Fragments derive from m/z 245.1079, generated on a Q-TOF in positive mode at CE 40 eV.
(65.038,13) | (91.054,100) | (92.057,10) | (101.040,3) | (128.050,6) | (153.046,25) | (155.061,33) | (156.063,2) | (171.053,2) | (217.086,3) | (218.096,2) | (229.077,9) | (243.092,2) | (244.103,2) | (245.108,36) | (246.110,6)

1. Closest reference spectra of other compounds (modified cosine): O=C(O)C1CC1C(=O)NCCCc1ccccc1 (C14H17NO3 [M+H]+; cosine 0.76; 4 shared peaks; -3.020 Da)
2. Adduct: [M+H-H2O]+
3. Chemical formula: C17H14N2O
4. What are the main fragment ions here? 229.077 C16H9N2+, 155.061 C10H7N2+, 153.046 C10H5N2+, 128.050 C9H6N+, 91.054 C7H7+
5. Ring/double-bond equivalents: 12
6. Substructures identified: amide, benzene ring, pyridine
7. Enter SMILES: Cc1ccc(NC(=O)c2cccc3cccnc23)cc1
